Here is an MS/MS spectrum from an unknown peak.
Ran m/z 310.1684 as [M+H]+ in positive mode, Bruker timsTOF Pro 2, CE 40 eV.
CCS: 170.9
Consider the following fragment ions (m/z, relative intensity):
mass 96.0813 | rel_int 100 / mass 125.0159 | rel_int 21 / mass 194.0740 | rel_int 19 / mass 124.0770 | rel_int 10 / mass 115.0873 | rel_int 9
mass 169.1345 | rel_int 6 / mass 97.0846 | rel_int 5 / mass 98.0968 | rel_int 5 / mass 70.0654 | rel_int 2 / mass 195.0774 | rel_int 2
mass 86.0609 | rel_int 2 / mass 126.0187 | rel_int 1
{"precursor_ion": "C16H25ClN3O+", "fragments": "194.0740 C11H13ClN+, 125.0159 C7H6Cl+, 124.0770 C7H10NO+, 115.0873 C5H11N2O+, 96.0813 C6H10N+", "diagnostic_ions": "125.0159 = chlorobenzyl", "formula": "C16H24ClN3O", "rdbe": "6", "smiles": "CN(C)C(=O)CN1CCC(NCc2ccccc2Cl)CC1"}
